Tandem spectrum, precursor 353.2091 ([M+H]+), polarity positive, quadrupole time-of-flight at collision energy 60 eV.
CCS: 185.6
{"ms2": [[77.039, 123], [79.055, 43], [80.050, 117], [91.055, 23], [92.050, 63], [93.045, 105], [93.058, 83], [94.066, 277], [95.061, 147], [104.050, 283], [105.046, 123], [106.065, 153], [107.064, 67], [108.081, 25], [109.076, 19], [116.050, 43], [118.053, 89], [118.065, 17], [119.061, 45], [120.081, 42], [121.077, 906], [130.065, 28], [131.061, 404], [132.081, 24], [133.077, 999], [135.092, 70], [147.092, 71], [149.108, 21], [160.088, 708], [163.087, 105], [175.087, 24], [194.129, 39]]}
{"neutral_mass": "352.2012", "fragments": "160.088 C9H10N3+, 133.077 C8H9N2+, 121.077 C7H9N2+", "formula": "C19H24N6O", "smiles": "Cc1cc(C)c(C#N)c(NCC2CCC(=O)N(C)C2c2cnn(C)c2)n1"}
